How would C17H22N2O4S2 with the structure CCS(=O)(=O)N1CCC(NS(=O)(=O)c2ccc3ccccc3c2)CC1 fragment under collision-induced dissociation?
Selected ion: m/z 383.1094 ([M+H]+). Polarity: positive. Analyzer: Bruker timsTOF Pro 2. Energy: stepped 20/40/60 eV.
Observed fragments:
major, >30%: 84.0808 [C5H10N+],122.0275 [C3H8NO2S+],176.0746 [C7H14NO2S+]
moderate, 5-30%: 112.1126,127.0545 [C10H7+],178.0707
minor, <5%: 82.0650 [C5H8N+],83.0727 [C5H9N+],124.0247,191.0162 [C10H7O2S+],383.1104 [C17H23N2O4S2+]
CCS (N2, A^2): 182.8
